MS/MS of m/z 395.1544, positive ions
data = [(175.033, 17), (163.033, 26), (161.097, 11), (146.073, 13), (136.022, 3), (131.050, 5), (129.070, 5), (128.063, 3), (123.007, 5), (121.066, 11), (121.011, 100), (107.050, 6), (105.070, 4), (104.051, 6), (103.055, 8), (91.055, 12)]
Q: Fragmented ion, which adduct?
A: [M+H]+
Q: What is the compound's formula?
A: C21H22N4O2S
Q: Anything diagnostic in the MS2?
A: 91.055 = benzyl/tropylium
Q: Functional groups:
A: methoxy; urea; benzene ring; pyrrolidine
Q: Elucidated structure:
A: COc1ccc(C2CCCN2C(=O)NCc2nnc(-c3ccccc3)s2)cc1
Q: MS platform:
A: Bruker timsTOF Pro 2
Q: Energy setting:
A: 60 eV
Q: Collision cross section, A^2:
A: 198.1
